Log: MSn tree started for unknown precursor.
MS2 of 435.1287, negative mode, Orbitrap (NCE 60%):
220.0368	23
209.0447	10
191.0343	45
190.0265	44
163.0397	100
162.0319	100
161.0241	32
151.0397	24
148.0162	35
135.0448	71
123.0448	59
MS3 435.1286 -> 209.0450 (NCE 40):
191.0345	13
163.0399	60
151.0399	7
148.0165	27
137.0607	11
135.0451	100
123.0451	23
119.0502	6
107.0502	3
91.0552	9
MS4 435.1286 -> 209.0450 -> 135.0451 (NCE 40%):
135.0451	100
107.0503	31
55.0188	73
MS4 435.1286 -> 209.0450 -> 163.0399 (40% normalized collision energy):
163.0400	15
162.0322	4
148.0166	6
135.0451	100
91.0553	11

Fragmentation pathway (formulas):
C21H23O10- -(C11H14O5)-> C10H9O5- -(C2H2O3)-> C8H7O2-
C21H23O10- -(C11H14O5)-> C10H9O5- -(CH2O2)-> C9H7O3-
{"adduct": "[M-H]-", "formula": "C21H24O10", "np_class": "Shikimates and Phenylpropanoids / Flavonoids / Chalcones", "smiles": "OCC1OC(c2c(O)ccc(C(=O)C(O)Cc3ccc(O)cc3)c2O)C(O)C(O)C1O", "name": "Coatlin A", "main_family": "Fabaceae"}
